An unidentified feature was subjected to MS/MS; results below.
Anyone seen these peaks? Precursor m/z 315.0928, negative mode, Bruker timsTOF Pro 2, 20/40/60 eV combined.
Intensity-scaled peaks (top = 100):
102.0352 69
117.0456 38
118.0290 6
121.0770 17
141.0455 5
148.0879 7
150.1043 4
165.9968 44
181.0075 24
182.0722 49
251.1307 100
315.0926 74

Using [M-H]-, the arithmetic 315.0928 + 1.0073 gives 316.1001 Da for M.
Even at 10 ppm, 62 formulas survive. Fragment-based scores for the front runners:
C12H17FN4O3S -1.5 ppm, 86%
C15H16N4O2S +2.2 ppm, 100%
C13H21N2O3PS -3.1 ppm, 95%
C15H16N4O2S was retained as the molecular formula: +2.2 ppm, RDBE 10, best fragment agreement.
Which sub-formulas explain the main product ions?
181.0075 C7H5N2O2S-, loss of C8H10N2
165.9968 C7H4NO2S-, loss of C8H11N3
150.1043 C8H12N3-, loss of C7H3NO2S
148.0879 C8H10N3-, loss of C7H5NO2S
121.0770 C7H9N2-, loss of C8H6N2O2S
117.0456 C7H5N2-, loss of C8H10N2O2S
102.0352 C7H4N-, loss of C8H11N3O2S
Matched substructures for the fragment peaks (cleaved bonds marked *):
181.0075 *N(*)S(=O)(=O)c1ccccc1C#N
165.9968 *S(=O)(=O)c1ccccc1C#N
150.1043 *N1CCCC(c2ccn[nH]2)C1
148.0879 *N1CCCC(c2ccn[nH]2)C1
Thus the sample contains 2-{[3-(1H-pyrazol-5-yl)piperidin-1-yl]sulfonyl}benzonitrile (C15H16N4O2S), drawn as N#Cc1ccccc1S(=O)(=O)N1CCCC(c2ccn[nH]2)C1.
